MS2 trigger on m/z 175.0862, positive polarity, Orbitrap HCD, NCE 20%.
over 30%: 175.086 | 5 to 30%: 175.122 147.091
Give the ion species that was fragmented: [M+H-H2O]+
Possible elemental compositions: C10H12N2O2 (-2.0 ppm), C5H13ClN6 (+2.4 ppm)
Which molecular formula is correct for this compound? C10H12N2O2
Which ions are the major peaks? 147.091 C9H11N2+
What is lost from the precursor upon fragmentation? CO (carbon monoxide) to 147.091
Which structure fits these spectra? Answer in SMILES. Nc1nc2c(cc1C(=O)O)CCCC2
